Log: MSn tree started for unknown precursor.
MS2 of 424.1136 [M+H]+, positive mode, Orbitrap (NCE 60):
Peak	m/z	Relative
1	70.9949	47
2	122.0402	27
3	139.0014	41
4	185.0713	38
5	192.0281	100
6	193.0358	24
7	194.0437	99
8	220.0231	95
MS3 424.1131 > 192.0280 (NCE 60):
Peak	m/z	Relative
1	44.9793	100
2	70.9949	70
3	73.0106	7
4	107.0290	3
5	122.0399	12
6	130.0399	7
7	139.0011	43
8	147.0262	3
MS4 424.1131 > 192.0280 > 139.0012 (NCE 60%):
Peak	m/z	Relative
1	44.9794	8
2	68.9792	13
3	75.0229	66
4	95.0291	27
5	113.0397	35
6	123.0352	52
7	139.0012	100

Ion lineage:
C22H19FN3O3S+ -(C12H12N2O3)-> C10H7FNS+ -(C3H3N)-> C7H4FS+
1. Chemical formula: C22H18FN3O3S
2. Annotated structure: Cc1nc(-c2ccccc2F)sc1C(=O)NC(Cc1c[nH]c2ccccc12)C(=O)O
